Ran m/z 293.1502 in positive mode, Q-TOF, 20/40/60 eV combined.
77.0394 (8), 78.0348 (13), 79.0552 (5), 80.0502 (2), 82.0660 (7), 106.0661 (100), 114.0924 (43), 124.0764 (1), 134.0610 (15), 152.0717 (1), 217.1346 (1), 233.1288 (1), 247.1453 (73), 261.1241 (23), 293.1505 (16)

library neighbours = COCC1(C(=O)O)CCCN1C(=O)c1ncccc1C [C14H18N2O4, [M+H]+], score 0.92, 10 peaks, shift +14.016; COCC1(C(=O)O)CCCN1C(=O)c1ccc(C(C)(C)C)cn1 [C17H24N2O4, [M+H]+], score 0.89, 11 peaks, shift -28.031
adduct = [M+H]+
neutral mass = 292.1423
formula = C15H20N2O4
fragments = 247.1453 C14H19N2O2+; 114.0924 C6H12NO+; 106.0661 C7H8N+
groups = carboxylic acid, amide, methoxy, pyridine, pyrrolidine
smiles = CCc1cccnc1C(=O)N1CCCC1(COC)C(=O)O
